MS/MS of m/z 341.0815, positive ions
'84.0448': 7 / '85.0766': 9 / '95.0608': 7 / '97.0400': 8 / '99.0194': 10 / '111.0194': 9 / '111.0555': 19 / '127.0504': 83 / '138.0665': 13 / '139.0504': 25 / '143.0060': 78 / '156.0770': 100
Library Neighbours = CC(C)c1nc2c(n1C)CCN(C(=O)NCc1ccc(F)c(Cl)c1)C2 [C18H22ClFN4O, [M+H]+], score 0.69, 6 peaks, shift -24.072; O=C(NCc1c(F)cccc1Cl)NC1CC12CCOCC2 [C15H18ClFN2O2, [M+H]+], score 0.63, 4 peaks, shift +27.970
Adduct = [M+H]+
Candidate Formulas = C8H17F4N4O2PS (-1.1 ppm), C14H14ClFN4O3 (+1.1 ppm), C19H13FO5 (-1.4 ppm), C9H12ClF3N8O (-9.5 ppm); 113 CHNOPSFCl formulas within 10 ppm
Formula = C14H14ClFN4O3
Fragments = 156.0770 C6H10N3O2+, 143.0060 C7H5ClF+, 127.0504 C5H7N2O2+
Smiles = N1C(=O)NC(=O)C12CCN(C(=O)NCc1c(F)cccc1Cl)C2
Instrument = Bruker timsTOF Pro 2
Collision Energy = 40 eV
Ccs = 175.4
